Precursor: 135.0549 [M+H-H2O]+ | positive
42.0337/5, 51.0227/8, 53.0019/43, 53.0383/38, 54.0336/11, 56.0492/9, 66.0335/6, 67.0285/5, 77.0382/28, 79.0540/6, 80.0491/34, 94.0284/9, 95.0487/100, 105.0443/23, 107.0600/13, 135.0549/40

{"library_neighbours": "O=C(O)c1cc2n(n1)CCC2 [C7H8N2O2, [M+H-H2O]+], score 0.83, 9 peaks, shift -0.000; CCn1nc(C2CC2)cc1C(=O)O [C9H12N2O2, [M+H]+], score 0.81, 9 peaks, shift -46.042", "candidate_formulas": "C7H8N2O2 (-2.6 ppm)", "formula": "C7H8N2O2", "precursor_ion": "C7H7N2O+", "fragments": "107.0600 C6H7N2+; 105.0443 C6H5N2+; 67.0285 C3H3N2+", "groups": "carboxylic acid; pyrazole", "smiles": "O=C(O)c1cc(C2CC2)[nH]n1", "name": "3-cyclopropyl-1H-pyrazole-5-carboxylic acid", "instrument": "Orbitrap ID-X", "collision_energy": "30% (normalized)"}
